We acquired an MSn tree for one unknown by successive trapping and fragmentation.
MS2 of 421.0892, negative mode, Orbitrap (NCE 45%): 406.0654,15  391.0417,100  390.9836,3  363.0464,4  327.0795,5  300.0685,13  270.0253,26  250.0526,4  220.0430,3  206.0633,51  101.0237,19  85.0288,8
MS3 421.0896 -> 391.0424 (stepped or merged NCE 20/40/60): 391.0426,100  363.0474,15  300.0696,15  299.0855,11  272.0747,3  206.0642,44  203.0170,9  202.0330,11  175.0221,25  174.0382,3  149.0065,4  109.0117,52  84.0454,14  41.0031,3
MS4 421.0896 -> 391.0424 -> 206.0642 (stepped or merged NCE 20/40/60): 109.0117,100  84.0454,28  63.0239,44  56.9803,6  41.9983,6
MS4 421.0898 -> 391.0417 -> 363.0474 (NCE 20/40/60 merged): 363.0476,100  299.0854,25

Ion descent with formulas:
C19H21N2O5S2- -(C2H6)-> C17H15N2O5S2- -(C6H3NO4S)-> C11H12NOS-
C19H21N2O5S2- -(C2H6)-> C17H15N2O5S2- -(CO)-> C16H15N2O4S2-
1. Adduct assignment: [M-H]-
2. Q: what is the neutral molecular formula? C19H22N2O5S2
3. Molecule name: 5-CYCLOPROPANECARBONYL-N-(3,4-DIMETHOXYPHENYL)-4H,5H,6H,7H-THIENO[3,2-C]PYRIDINE-2-SULFONAMIDE
4. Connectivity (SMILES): COc1ccc(NS(=O)(=O)c2cc3c(s2)CCN(C(=O)C2CC2)C3)cc1OC
